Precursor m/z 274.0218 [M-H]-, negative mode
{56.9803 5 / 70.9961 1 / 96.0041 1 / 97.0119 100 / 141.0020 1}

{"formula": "C10H13NO4S2", "precursor_ion": "C10H12NO4S2-", "fragments": "97.0119 C5H5S-", "smiles": "Cc1ccc(S(=O)(=O)N2CCCC2C(=O)O)s1", "instrument": "Orbitrap ID-X", "collision_energy": "NCE 60"}
